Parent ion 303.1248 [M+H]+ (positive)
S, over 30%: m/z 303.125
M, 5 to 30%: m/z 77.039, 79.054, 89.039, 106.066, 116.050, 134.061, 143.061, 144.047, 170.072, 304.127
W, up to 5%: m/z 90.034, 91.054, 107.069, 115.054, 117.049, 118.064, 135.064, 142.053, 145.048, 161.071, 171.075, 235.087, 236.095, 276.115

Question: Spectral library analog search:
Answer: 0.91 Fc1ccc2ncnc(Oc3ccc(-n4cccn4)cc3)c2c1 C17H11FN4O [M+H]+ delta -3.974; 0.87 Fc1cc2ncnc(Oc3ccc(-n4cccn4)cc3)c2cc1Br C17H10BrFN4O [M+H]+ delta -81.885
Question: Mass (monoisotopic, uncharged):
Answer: 302.1168
Question: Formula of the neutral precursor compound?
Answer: C18H14N4O
Question: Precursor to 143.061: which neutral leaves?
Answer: C9H8N2O
Question: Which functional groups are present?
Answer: benzene ring; pyrazole; pyrimidine
Question: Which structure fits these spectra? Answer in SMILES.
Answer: Cc1cccc2c(Oc3ccc(-n4cccn4)cc3)ncnc12
Question: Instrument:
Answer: Bruker timsTOF Pro 2
Question: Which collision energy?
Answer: stepped 20/40/60 eV
Question: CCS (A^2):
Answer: 174.9
